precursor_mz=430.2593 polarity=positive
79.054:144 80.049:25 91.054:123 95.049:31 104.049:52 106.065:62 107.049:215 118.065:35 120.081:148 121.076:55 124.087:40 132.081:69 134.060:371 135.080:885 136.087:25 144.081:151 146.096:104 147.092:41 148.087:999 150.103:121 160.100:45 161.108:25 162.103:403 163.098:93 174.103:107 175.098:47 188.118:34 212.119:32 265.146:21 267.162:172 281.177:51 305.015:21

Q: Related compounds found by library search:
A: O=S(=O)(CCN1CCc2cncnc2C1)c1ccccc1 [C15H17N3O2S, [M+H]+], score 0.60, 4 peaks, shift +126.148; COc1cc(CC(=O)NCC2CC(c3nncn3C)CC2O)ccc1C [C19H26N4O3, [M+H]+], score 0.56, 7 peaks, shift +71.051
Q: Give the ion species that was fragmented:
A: [M+H]+
Q: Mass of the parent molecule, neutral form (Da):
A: 429.2529
Q: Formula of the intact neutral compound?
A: C26H31N5O
Q: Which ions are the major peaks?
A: 162.103 C9H12N3+, 148.087 C8H10N3+, 144.081 C10H10N+, 135.080 C9H11O+, 134.060 C8H8NO+, 120.081 C8H10N+, 107.049 C7H7O+, 79.054 C6H7+
Q: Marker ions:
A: 91.054 = benzyl/tropylium
Q: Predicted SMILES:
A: CCOc1cccc(CN2CCc3nc(N4CCN(c5ccccc5)CC4)ncc3C2)c1
Q: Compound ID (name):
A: 1-{6-[(3-ETHOXYPHENYL)METHYL]-5H,6H,7H,8H-PYRIDO[4,3-D]PYRIMIDIN-2-YL}-4-PHENYLPIPERAZINE
Q: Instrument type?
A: Orbitrap ID-X
Q: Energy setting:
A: 60% (normalized)
